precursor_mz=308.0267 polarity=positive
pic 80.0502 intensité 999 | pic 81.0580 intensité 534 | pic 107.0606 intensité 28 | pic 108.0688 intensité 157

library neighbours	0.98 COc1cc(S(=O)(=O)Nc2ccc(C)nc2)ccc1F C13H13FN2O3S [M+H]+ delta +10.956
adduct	[M+H]+
formula	C13H10ClN3O2S
smiles	Cc1cc(NS(=O)(=O)c2ccc(C#N)c(Cl)c2)ccn1
name	3-chloro-4-cyano-N-(2-methylpyridin-4-yl)benzene-1-sulfonamide
instrument	Bruker timsTOF Pro 2
collision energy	60 eV
